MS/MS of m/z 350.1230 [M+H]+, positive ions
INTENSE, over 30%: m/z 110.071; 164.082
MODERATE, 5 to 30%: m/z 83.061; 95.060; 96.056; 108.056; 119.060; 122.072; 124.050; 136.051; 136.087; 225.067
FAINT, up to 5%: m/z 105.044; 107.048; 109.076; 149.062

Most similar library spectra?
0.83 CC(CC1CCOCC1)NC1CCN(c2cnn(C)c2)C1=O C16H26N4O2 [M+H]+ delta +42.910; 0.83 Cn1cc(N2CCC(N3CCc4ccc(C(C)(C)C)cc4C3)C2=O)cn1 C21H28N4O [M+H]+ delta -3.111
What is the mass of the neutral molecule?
349.1150
Possible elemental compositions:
C13H23F4NOS2 (0.0 ppm), C16H14F3N5O (+1.9 ppm), C10H25ClFN5OS2 (-4.5 ppm); 77 CHNOPSFCl formulas within 10 ppm
Candidate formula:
C16H14F3N5O
Suggested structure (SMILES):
c1cc(NC2CCN(c3cnn(C)c3)C2=O)c(C#N)cc1C(F)(F)F
Proper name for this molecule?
2-{[1-(1-methyl-1H-pyrazol-4-yl)-2-oxopyrrolidin-3-yl]amino}-5-(trifluoromethyl)benzonitrile
Which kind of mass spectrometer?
Bruker timsTOF Pro 2
Which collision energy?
40 eV
CCS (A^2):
181.6
